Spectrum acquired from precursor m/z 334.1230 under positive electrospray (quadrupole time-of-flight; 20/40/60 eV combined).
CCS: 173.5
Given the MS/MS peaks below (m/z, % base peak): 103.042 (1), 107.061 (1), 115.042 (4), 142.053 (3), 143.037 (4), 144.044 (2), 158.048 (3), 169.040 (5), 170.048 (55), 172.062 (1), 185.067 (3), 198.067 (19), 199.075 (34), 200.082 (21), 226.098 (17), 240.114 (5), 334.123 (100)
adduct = [M+H]+
formula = C16H19N3O3S
groups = aniline nitrogen, benzene ring, furan, pyrimidine
smiles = CCS(=O)(=O)CC(C)N(C)c1ncnc2c1oc1ccccc12
